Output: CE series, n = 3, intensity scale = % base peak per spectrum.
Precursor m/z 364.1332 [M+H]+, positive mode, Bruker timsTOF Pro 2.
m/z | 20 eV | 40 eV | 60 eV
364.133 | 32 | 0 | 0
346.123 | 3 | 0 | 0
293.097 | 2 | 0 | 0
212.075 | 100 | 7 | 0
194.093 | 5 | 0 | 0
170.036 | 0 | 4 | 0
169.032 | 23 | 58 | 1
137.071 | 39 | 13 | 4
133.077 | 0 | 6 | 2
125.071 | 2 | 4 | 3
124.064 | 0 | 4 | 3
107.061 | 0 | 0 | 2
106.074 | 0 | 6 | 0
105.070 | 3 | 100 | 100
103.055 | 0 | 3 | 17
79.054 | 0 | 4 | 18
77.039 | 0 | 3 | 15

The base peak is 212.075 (C10H14NO2S+) when the collision energy is low and 105.070 (C8H9+) when it is high.
1. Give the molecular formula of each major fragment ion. 212.075 C10H14NO2S+; 169.032 C8H9O2S+; 137.071 C7H9N2O+; 105.070 C8H9+; 103.055 C8H7+; 77.039 C6H5+
2. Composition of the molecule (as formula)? C17H21N3O4S
3. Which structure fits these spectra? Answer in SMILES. Cc1ccc(NC(=O)CN(C)S(=O)(=O)c2ccc(C)c(C)c2)c(O)n1
